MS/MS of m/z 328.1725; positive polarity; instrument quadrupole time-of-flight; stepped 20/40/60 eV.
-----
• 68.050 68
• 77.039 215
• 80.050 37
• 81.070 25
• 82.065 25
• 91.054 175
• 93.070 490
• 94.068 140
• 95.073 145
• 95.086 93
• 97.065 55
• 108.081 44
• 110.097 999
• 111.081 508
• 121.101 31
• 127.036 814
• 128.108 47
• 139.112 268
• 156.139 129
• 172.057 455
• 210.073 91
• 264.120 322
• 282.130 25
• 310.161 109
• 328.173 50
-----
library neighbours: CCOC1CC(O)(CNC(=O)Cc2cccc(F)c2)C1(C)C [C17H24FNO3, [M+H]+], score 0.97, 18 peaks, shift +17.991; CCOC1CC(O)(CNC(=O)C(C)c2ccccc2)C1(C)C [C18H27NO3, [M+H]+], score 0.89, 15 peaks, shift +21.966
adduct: [M+H]+
neutral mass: 327.1646
candidate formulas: C12H21N7O4 (-0.9 ppm), C17H23F2NO3 (+1.9 ppm), C12H21F4N5O (-9.2 ppm); 30 CHNOPSFCl formulas within 10 ppm
formula: C17H23F2NO3
diagnostic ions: 91.054 = benzyl/tropylium, 77.039 = phenyl
smiles: CCOC1CC(O)(CNC(=O)Cc2c(F)cccc2F)C1(C)C
